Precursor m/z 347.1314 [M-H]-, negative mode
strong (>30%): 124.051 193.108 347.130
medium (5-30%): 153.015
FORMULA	C17H18F2N4O2
FRAGMENTS	193.108 C9H13N4O-, 153.015 C8H3F2O-, 124.051 C5H6N3O-
SMILES	CC(=O)Nc1cnn(C2CCN(C(=O)Cc3ccc(F)cc3F)C2)c1
INSTRUMENT	Orbitrap ID-X
COLLISION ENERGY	20% (normalized)
